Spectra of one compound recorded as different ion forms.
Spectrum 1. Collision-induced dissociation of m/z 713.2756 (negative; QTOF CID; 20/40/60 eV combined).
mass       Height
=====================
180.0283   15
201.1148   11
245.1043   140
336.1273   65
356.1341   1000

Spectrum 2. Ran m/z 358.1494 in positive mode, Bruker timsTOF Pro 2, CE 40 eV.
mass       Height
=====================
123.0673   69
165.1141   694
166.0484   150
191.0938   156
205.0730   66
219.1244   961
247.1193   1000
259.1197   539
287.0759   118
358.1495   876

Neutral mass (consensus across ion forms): 357.1414 from 713.2756 as [2M-H]-, 357.1421 from 358.1494 as [M+H]+
Which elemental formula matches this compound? C15H18F3N5O2
Main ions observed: from the [M+H]+ precursor, 287.0759 C11H10F3N4O2+, 259.1197 C13H15N4O2+, 247.1193 C12H15N4O2+, 219.1244 C11H15N4O+, 166.0484 C6H7F3NO+
Predicted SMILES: O=C(Nc1cncnc1N1CCCC1)C1CC(=O)N(CC(F)(F)F)C1
